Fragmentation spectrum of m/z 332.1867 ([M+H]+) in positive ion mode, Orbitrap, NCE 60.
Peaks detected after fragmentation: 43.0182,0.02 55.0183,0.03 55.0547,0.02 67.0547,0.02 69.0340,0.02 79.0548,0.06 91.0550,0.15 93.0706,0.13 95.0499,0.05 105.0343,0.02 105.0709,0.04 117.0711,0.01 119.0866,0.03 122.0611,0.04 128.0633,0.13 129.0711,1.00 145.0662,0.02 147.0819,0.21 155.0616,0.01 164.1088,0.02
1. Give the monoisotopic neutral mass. 331.1784
2. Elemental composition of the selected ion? C19H26NO4+
3. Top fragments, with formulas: 147.0819 C10H11O+, 129.0711 C10H9+, 128.0633 C10H8+, 93.0706 C7H9+, 91.0550 C7H7+
4. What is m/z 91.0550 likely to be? C7H7+
5. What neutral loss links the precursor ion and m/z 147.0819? C9H15NO3
6. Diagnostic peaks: 91.0550 = benzyl/tropylium
7. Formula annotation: C19H25NO4
8. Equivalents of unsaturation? 8
9. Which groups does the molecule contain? carboxylic acid; amide; benzene ring
10. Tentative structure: CC(C)c1ccccc1C(=O)NC1CCOC2(C1)CC(C(=O)O)C2
